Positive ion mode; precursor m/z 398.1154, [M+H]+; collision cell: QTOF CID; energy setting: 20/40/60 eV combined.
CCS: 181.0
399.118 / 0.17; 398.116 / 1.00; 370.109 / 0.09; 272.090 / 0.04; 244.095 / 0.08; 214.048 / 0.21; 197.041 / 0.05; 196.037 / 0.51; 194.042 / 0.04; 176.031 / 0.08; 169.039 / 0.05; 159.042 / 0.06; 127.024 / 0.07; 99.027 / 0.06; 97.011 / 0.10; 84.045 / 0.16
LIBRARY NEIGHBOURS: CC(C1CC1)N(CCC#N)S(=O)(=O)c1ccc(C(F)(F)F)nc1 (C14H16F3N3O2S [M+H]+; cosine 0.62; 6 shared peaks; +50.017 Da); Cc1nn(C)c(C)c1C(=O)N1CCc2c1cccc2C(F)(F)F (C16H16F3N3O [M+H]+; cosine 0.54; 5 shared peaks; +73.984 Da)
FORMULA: C18H18F3N3O2S
GROUPS: amide, benzene ring, morpholine, trifluoromethyl
NAME: 4-(4-cyclopropyl-1,2,3-thiadiazole-5-carbonyl)-5-methyl-2-[3-(trifluoromethyl)phenyl]morpholine
SMILES: CC1COC(c2cccc(C(F)(F)F)c2)CN1C(=O)c1snnc1C1CC1
